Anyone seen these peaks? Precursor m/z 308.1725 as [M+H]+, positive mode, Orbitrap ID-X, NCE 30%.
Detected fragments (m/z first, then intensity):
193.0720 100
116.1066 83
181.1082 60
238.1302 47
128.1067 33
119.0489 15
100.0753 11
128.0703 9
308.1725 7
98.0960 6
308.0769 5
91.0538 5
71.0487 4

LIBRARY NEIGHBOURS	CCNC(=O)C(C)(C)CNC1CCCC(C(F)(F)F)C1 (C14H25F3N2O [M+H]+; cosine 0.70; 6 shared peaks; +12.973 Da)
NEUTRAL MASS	307.1644
CANDIDATE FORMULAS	C11H22FN5O4 (-1.2 ppm), C14H21N5O3 (+2.6 ppm), C12H26N3O4P (-2.8 ppm), C12H23F2N5S (+3.3 ppm), C13H26ClN3O3 (-3.4 ppm); 6 CHNOPSFCl formulas within 5 ppm
FORMULA	C14H21N5O3
PRECURSOR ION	C14H22N5O3+
FRAGMENTS	238.1302 C10H16N5O2+; 193.0720 C8H9N4O2+; 181.1082 C8H13N4O+; 128.0703 C6H10NO2+; 100.0753 C5H10NO+; 71.0487 C4H7O+
SMILES	C(=O)(CNC(=O)CCC)Nc1cnc(N2CCOCC2)nc1
